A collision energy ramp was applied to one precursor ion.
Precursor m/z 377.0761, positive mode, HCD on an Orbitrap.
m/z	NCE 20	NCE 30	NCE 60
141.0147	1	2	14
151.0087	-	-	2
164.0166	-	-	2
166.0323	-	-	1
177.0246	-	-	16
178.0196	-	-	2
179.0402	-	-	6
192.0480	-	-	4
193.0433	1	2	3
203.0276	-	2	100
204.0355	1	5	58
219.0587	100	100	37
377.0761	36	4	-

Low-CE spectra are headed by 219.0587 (C11H11N2OS+); high-CE spectra are headed by 203.0276 (C10H7N2OS+).
{"adduct": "[M+H]+", "formula": "C18H14F2N2O3S", "smiles": "COc1cccc2sc(N3CC(OC(=O)c4c(F)cccc4F)C3)nc12"}
